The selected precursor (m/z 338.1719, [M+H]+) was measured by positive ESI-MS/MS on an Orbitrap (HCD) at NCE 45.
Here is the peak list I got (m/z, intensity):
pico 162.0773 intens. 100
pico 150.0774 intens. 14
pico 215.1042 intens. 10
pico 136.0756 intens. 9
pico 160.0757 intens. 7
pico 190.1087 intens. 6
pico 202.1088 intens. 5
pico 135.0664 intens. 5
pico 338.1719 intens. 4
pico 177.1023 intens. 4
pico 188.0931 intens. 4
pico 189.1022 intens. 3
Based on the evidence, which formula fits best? C17H19N7O
Propose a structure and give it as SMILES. Cc1nnc2ccc(N3CC(Cn4nc5c(cc4=O)CCC5)C3)nn12
